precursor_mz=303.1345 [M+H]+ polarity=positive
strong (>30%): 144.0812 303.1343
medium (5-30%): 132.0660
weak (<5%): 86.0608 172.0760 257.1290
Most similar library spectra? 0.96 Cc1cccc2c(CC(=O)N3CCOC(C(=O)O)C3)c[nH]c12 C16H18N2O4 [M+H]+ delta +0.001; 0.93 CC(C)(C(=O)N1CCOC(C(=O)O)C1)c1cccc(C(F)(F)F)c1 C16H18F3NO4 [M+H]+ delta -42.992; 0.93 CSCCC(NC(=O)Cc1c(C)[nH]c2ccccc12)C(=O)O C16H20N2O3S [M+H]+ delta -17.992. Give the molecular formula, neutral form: C16H18N2O4. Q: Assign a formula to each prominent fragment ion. 172.0760 C11H10NO+, 144.0812 C10H10N+, 132.0660 C5H10NO3+. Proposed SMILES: Cc1cccc2[nH]cc(CC(=O)N3CCOC(C(=O)O)C3)c12. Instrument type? Bruker timsTOF Pro 2. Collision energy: 20 eV. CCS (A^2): 166.3.
